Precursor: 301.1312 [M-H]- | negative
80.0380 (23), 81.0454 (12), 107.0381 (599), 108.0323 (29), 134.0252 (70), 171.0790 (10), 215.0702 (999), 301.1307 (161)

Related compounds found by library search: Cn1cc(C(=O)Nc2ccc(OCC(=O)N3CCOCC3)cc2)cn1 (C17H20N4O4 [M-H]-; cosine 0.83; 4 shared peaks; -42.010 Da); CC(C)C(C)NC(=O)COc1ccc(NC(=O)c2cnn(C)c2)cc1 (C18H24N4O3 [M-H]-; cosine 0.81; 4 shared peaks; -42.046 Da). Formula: C15H18N4O3. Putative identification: N-{4-[(dimethylcarbamoyl)methoxy]phenyl}-2-methyl-1H-imidazole-4-carboxamide. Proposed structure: Cc1nc(C(=O)Nc2ccc(OCC(=O)N(C)C)cc2)c[nH]1. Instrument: Bruker timsTOF Pro 2. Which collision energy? 20/40/60 eV combined. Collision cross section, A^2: 182.7.
